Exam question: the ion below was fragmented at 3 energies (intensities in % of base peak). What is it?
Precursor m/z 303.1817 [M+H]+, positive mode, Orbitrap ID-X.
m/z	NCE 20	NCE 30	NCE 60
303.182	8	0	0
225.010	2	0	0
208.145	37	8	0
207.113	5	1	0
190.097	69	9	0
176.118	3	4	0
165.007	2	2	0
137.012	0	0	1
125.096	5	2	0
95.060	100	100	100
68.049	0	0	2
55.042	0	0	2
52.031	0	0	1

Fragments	208.145 C11H18N3O+; 190.097 C10H12N3O+; 95.060 C5H7N2+
Formula	C16H22N4O2
Smiles	COC1CC(COc2cccnc2)N(Cc2ccnn2C)C1
